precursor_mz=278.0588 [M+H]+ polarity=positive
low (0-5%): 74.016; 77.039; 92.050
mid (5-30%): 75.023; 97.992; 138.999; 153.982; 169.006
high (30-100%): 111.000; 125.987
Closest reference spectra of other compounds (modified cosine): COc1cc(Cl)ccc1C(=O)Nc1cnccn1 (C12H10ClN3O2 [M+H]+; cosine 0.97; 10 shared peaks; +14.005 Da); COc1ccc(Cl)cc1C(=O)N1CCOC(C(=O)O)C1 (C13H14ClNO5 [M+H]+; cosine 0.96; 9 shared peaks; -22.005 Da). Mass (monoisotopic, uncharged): 277.0506. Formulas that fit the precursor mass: C8H15F3NO2PS (+0.7 ppm), C14H12ClNO3 (+3.4 ppm), C20H7NO (-4.5 ppm), C8H13ClN5O2P (+7.2 ppm); 43 CHNOPSFCl formulas within 10 ppm. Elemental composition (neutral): C14H12ClNO3. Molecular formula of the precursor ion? C14H13ClNO3+. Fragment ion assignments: 169.006 C8H6ClO2+; 153.982 C7H3ClO2+; 125.987 C6H3ClO+; 111.000 C6H4Cl+; 97.992 C5H3Cl+; 77.039 C6H5+; 75.023 C6H3+; 74.016 C6H2+. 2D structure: COc1cc(Cl)ccc1C(=O)OCc1ccccn1. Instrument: Bruker timsTOF Pro 2. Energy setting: 60 eV. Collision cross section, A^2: 160.7.
